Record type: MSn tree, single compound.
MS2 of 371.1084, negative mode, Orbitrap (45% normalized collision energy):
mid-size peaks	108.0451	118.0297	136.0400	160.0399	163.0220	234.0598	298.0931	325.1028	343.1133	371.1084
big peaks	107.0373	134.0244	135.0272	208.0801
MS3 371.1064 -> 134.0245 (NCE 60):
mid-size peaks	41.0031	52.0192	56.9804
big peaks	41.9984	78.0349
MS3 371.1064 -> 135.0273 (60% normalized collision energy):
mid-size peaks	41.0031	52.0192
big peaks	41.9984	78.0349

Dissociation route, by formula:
C19H19N2O4S- -(C12H15NO2S)-> C7H4NO2-
C19H19N2O4S- -(C11H12N2O4)-> C8H7S-
What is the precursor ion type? [M-H]-
Molecular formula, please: C19H20N2O4S
Structure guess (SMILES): C1Oc2ccc(NC(=O)C3CCc4sc(C(=O)N(C)C)cc4C3)cc2O1
Q: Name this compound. N5-(2H-1,3-BENZODIOXOL-5-YL)-N2,N2-DIMETHYL-4,5,6,7-TETRAHYDRO-1-BENZOTHIOPHENE-2,5-DICARBOXAMIDE
